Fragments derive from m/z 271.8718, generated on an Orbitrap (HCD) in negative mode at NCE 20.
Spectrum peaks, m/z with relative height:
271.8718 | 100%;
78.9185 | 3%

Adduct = [M-H]-
Neutral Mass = 272.8789
Formula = C8H5Br2N
Fragments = 78.9185 Br-
Diagnostic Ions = 78.9185 = bromide
Class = Organoheterocyclic compounds / Indoles and derivatives
Smiles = Brc1cc(Br)c2cc[nH]c2c1
Name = 4,6-dibromo-1H-indole
